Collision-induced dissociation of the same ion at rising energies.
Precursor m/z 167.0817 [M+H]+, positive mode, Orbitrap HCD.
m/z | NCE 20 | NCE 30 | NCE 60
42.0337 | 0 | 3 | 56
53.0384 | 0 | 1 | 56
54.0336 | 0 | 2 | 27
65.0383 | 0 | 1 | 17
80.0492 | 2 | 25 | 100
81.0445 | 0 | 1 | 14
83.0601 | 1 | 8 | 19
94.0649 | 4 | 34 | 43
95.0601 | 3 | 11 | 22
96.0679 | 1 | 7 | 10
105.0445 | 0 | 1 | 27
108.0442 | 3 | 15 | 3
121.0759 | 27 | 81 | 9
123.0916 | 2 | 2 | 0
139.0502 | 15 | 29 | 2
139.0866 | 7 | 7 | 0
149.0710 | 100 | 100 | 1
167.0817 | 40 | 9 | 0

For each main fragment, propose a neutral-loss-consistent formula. 149.0710 C8H9N2O+, 139.0502 C6H7N2O2+, 121.0759 C7H9N2+, 105.0445 C6H5N2+, 95.0601 C5H7N2+, 83.0601 C4H7N2+, 81.0445 C4H5N2+. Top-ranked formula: C8H10N2O2. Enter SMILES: Cn1cc(C(=O)O)c(C2CC2)n1.
